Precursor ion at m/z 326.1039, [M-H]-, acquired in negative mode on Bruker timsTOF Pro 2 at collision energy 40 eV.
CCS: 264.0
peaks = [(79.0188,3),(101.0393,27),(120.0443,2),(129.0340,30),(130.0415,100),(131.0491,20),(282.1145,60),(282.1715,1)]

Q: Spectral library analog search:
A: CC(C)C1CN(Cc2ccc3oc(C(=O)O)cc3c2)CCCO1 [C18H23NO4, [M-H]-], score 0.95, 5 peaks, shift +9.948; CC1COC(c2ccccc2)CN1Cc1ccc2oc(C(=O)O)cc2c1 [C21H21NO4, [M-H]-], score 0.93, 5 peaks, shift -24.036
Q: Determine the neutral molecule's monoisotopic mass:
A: 327.1107
Q: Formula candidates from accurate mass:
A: C9H19F2N7S2 (+0.1 ppm), C18H17NO5 (+1.5 ppm), C19H18FNOS (+5.7 ppm), C12H22ClNO7 (+8.2 ppm); 54 CHNOPSFCl formulas within 10 ppm
Q: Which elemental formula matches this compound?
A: C18H17NO5
Q: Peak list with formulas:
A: 282.1145 C17H16NO3-; 131.0491 C9H7O-; 130.0415 C9H6O-; 129.0340 C9H5O-; 101.0393 C8H5-
Q: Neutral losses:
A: CO2 (carbon dioxide) to 282.1145
Q: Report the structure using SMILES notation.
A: O=C(O)c1cc2cc(CN3CCOC(c4ccco4)C3)ccc2o1
Q: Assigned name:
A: 5-{[2-(furan-2-yl)morpholin-4-yl]methyl}-1-benzofuran-2-carboxylic acid
